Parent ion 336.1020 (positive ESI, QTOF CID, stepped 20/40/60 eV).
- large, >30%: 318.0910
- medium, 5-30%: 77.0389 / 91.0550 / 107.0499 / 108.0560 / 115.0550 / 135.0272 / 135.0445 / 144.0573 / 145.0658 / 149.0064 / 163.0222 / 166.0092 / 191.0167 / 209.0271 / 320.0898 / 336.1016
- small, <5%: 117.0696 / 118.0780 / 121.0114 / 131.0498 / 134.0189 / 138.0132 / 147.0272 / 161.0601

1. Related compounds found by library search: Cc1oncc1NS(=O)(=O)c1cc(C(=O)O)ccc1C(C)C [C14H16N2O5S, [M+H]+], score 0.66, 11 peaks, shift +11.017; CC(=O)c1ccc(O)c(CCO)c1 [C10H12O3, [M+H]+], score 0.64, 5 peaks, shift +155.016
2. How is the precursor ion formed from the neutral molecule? [M+H]+
3. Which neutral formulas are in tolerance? C15H17N3O4S (+2.2 ppm), C18H16F3NS (-2.5 ppm), C12H21ClF3NO2S (+4.1 ppm), C16H10FN7O (+4.9 ppm), C10H21ClF2N3O3P (-8.9 ppm); 77 CHNOPSFCl formulas within 10 ppm
4. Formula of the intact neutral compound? C15H17N3O4S
5. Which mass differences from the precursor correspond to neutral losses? H2O (water) to 318.0910
6. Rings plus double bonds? 9
7. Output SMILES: O=C(O)c1ccc(C(C)C)c(S(=O)(=O)NCc2cccnn2)c1
